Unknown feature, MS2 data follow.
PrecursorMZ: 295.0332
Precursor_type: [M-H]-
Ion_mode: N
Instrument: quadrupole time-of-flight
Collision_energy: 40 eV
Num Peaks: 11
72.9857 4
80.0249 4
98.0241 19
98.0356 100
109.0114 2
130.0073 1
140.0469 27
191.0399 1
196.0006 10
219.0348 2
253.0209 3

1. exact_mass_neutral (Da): 296.0402
2. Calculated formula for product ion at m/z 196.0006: C7H6N3S2-
3. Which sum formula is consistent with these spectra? C11H12N4O2S2
4. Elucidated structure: CC(=O)NCC(=O)Nc1nc(-c2sccc2C)ns1
5. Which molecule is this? 2-acetamido-N-[3-(3-methylthiophen-2-yl)-1,2,4-thiadiazol-5-yl]acetamide
